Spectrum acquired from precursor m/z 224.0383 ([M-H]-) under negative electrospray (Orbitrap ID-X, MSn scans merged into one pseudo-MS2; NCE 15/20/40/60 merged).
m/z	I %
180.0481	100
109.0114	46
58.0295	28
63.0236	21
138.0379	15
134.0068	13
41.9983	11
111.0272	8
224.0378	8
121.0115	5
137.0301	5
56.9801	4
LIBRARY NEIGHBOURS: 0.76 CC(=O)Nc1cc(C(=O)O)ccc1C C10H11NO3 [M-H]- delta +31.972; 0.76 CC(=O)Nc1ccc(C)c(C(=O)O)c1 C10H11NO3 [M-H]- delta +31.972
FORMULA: C10H11NO3S
FRAGMENTS: 180.0481 C9H10NOS-, 138.0379 C7H8NS-, 134.0068 C7H4NS-, 109.0114 C6H5S-, 58.0295 C2H4NO-
DIAGNOSTIC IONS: 41.9983 = cyanate
GROUPS: carboxylic acid; amide; thiophene
NAME: 5-acetyl-4H,5H,6H,7H-thieno[3,2-c]pyridine-2-carboxylic acid
SMILES: CC(=O)N1CCc2sc(C(=O)O)cc2C1
